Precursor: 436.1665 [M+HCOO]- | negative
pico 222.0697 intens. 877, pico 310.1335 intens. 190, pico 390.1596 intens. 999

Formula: C18H25N5O3S
Smiles: CC(C)c1nnc(SCCCN2C(=O)NC(C)(C)C2=O)n1Cc1ccco1
Instrument: Bruker timsTOF Pro 2
Collision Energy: 20 eV
Ccs: 197.4
